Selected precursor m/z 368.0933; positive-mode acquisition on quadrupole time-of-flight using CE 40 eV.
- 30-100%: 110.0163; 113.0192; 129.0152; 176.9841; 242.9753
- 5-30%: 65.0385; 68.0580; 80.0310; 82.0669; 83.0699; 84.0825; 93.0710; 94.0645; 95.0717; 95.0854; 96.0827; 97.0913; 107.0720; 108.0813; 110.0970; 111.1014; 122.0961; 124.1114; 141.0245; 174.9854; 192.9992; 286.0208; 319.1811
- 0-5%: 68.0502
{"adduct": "[M+H]+", "formula": "C15H17F4NO3S", "smiles": "CN(C(C1CC1)C1CC1)S(=O)(=O)c1c(F)cccc1OC(F)(F)F"}
